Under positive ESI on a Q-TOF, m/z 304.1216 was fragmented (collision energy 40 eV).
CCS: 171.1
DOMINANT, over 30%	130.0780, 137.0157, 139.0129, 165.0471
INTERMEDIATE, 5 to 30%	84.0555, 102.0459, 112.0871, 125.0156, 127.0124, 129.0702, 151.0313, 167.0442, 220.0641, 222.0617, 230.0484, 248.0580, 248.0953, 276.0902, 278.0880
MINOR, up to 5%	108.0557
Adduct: [M+H]+
Formula: C16H18ClN3O
Diagnostic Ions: 125.0156 = chlorobenzyl
Smiles: c1cc(C2(C(=O)Nc3ccnn3CC)CCC2)ccc1Cl
